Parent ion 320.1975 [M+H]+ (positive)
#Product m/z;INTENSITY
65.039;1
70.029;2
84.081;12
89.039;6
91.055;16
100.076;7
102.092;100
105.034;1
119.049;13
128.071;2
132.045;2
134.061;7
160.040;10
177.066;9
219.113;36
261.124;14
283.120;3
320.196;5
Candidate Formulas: C17H25N3O3 (+2.0 ppm), C14H29N3O3S (-8.6 ppm), C12H23F2N7O (-9.4 ppm); 16 CHNOPSFCl formulas within 10 ppm
Formula: C17H25N3O3
Fragments: 261.124 C14H17N2O3+; 219.113 C12H15N2O2+; 119.049 C8H7O+; 102.092 C5H12NO+; 91.055 C7H7+
Smiles: CC(C)NC(=O)c1cccc(CNC(=O)N2CCOC(C)C2)c1
Instrument: Bruker timsTOF Pro 2
Collision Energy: stepped 20/40/60 eV
Ccs: 178.9
